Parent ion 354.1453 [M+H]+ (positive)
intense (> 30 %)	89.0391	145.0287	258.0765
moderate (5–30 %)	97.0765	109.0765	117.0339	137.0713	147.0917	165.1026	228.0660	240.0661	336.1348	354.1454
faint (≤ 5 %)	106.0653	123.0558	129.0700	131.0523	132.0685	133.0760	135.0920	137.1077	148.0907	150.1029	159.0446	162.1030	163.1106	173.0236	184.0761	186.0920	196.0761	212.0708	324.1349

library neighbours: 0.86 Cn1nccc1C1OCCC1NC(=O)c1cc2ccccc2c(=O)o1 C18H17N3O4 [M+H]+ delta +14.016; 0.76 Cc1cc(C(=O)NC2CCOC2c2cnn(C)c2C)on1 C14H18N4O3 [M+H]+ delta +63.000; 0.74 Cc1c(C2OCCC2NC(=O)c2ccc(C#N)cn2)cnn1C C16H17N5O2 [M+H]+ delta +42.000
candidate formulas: C19H19N3O4 (+1.3 ppm), C19H19F4NO (-6.4 ppm), C14H25FNO6P (-6.6 ppm), C19H20ClN5 (-7.6 ppm), C12H24N3O7P (+8.0 ppm); 67 CHNOPSFCl formulas within 10 ppm
formula: C19H19N3O4
precursor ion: C19H20N3O4+
fragments: 336.1348 C19H18N3O3+, 258.0765 C14H12NO4+, 145.0287 C9H5O2+
neutral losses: H2O (water) to 336.1348
name: N-[(2R,3S)-2-(1,5-dimethyl-1H-pyrazol-4-yl)oxolan-3-yl]-1-oxo-1H-isochromene-3-carboxamide
smiles: Cc1c(C2OCCC2NC(=O)c2cc3ccccc3c(=O)o2)cnn1C
instrument: Bruker timsTOF Pro 2
collision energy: stepped 20/40/60 eV
ccs: 191.9
